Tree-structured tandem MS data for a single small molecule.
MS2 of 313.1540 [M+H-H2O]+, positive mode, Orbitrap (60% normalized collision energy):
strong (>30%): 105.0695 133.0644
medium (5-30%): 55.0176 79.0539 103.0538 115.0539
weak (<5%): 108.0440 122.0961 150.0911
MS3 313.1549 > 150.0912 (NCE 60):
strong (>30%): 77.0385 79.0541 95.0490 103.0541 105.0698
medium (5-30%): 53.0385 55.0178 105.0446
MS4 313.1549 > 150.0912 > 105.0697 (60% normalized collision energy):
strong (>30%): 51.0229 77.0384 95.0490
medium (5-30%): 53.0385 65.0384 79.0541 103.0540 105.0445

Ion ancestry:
C18H21N2O3+ -(C9H9NO2)-> C9H12NO+ -(CH3NO)-> C8H9+
FORMULA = C18H22N2O4
SMILES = c1cc(OCC)ccc1NC(=O)NCC1(O)CCCc2occc21
